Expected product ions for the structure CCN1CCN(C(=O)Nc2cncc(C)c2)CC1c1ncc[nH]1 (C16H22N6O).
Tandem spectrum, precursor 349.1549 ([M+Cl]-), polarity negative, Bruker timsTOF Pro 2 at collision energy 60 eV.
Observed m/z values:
DOMINANT [above 30% of base peak]: [179.1304 [C9H15N4-]]
INTERMEDIATE [5-30%]: [107.0490, 93.0457 [C5H5N2-], 151.0994 [C7H11N4-]]
MINOR [below 5%]: [81.0460 [C4H5N2-], 122.0704 [C6H8N3-], 124.0882 [C6H10N3-], 80.0385 [C4H4N2-], 177.1169, 177.1128 [C9H13N4-]]
